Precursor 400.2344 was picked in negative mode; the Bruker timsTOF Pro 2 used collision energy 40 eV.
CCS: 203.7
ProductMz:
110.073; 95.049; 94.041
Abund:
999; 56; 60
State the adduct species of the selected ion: [M+HCOO]-. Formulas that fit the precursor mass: C20H29N5O (-2.9 ppm), C14H34ClN5O3 (+3.3 ppm), C13H34N5O4P (+3.8 ppm), C18H34N3O2P (-7.5 ppm); 20 CHNOPSFCl formulas within 10 ppm. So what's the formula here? C20H29N5O. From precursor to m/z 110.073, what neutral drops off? C16H22N2O3. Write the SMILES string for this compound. CC(C)c1nncn1CCNC(=O)C1CCCCN1Cc1ccccc1.
